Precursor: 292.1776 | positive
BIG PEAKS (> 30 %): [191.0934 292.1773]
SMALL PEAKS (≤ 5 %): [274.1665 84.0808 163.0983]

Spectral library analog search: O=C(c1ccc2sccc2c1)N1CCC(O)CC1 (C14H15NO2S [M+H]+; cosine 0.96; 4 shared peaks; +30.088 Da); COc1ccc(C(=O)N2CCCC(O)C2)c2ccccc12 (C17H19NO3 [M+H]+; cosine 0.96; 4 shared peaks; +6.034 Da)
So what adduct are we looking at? [M+H]+
If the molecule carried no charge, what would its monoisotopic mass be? 291.1695
Which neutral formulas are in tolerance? C14H21N5O2 (+2.7 ppm), C12H26N3O3P (-2.9 ppm), C9H22ClN9 (+5.7 ppm); 10 CHNOPSFCl formulas within 10 ppm
Proposed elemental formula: C14H21N5O2
Identify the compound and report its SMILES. CCC(O)CN1CC(C)(c2nnc(-c3cn(C)cn3)o2)C1
Which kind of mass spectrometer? Bruker timsTOF Pro 2
Collision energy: 20 eV
Collision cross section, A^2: 176.1
